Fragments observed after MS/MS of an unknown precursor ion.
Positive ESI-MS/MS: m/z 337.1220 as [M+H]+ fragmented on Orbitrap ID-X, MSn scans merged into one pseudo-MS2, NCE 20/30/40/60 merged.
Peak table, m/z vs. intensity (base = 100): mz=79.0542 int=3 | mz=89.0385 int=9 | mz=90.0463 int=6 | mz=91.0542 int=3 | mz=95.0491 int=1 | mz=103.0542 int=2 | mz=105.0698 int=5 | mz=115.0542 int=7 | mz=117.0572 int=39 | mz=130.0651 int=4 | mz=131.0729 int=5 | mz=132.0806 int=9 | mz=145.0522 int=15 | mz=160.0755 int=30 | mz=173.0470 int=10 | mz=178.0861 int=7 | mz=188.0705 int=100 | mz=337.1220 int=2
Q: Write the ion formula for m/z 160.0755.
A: C10H10NO+
Q: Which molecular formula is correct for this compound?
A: C16H20N2O4S
Q: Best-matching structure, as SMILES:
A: c12ccc(C(=O)N3CCC(S(C)(=O)=O)C3)cc1C(C)(C)C(=O)N2
